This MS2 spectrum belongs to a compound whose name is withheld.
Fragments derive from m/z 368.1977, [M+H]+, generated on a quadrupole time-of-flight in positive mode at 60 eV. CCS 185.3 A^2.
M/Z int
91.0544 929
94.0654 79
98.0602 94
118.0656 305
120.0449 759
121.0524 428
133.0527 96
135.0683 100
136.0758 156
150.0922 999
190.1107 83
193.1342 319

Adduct [M+H]+ -> M = 368.1977 - 1.0073 = 367.1904 Da
46 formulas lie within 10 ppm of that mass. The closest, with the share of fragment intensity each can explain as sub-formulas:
C14H25N9OS +0.4 ppm, 100%
C18H26FN3O4 -0.8 ppm, 100%
C21H25N3O3 +2.3 ppm, 100%
C16H26ClN7O +4.6 ppm, 100%
Coverage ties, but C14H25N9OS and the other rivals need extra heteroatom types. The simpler C21H25N3O3 is right (+2.3 ppm; RDBE 11).
Fragment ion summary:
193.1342 C11H17N2O+, loss of C10H9NO2
150.0922 C9H12NO+, loss of C12H14N2O2
136.0758 C8H10NO+, loss of C13H16N2O2
135.0683 C8H9NO+, loss of C13H17N2O2
133.0527 C8H7NO+, loss of C13H19N2O2
121.0524 C7H7NO+, loss of C14H19N2O2
120.0449 C7H6NO+, loss of C14H20N2O2
118.0656 C8H8N+, loss of C13H18N2O3
91.0544 C7H7+, loss of C14H19N3O3; benzyl/tropylium
Interpreted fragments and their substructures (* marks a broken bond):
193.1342 *N1CCN(c2ccccc2OC)CC1
150.0922 *CNC(=O)Cc1ccccc1
136.0758 *NC(=O)Cc1ccccc1
135.0683 *NC(=O)Cc1ccccc1
Structure: COc1ccccc1N1CCN(C(=O)CNC(=O)Cc2ccccc2)CC1 (C21H25N3O3).
